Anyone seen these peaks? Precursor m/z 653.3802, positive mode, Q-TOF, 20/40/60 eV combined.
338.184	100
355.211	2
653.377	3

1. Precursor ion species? [2M+Na]+
2. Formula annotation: C18H25N3O2
